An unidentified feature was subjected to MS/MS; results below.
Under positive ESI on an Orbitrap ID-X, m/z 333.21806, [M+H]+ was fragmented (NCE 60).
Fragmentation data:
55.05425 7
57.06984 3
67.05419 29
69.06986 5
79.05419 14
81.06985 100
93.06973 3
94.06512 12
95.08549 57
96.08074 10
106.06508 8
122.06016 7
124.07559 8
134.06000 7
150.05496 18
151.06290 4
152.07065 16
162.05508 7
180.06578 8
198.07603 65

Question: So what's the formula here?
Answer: C19H28N2O3
Question: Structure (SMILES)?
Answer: O=C(NC1CCC2CCCCC2C1)c1coc(C2CCOCC2)n1
